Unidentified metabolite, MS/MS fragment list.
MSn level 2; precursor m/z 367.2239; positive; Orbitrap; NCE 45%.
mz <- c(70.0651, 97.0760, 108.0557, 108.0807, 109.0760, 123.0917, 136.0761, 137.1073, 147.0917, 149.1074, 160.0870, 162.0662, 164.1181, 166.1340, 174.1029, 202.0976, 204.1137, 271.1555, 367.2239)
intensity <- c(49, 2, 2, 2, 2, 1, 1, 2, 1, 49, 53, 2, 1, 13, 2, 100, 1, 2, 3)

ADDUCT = [M+H]+
NEUTRAL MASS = 366.2168
FORMULA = C20H26N6O
GROUPS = amide, pyrrolidine, pyrazole, pyrimidine
SMILES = Cc1nc2ccnn2c(C)c1CCC(=O)N1CCCC1c1c(C)n[nH]c1C
